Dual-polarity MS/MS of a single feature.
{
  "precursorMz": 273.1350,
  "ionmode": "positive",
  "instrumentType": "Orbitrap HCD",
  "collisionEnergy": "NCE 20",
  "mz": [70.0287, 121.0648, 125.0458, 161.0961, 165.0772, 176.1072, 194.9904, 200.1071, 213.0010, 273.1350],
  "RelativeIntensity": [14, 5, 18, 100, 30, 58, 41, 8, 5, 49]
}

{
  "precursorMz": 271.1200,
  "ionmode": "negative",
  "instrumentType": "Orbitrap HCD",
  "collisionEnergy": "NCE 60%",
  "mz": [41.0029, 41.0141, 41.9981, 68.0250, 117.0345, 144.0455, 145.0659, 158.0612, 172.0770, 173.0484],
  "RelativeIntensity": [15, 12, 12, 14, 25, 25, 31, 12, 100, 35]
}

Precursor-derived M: 272.1277 from 273.1350 as [M+H]+, 272.1273 from 271.1200 as [M-H]-.
Question: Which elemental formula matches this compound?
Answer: C14H16N4O2
Question: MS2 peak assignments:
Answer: from the [M+H]+ precursor, 176.1072 C11H14NO+; 165.0772 C7H9N4O+; 161.0961 C11H13O+; 125.0458 C4H5N4O+; 70.0287 C3H4NO+
Question: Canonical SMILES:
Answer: COc1ccc(C2CCN(C(=O)c3cn[nH]n3)C2)cc1
